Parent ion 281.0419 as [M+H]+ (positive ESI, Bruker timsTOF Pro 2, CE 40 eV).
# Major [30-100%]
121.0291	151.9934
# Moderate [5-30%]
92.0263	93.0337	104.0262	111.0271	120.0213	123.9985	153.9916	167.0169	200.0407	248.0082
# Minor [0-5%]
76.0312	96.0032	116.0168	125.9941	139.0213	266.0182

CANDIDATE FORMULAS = C12H12N2O2S2 (+2.2 ppm), C9H10F6OS (-3.7 ppm), C6H15Cl2FN4OS (+6.6 ppm), C8H12N2O7S (-6.8 ppm), C7H10FN4O5P (-9.5 ppm); 60 CHNOPSFCl formulas within 10 ppm
FORMULA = C12H12N2O2S2
PRECURSOR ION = C12H13N2O2S2+
GROUPS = amide; benzene ring; thiazole
SMILES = Cc1cnc(NC(=O)c2ccc(S(C)=O)cc2)s1
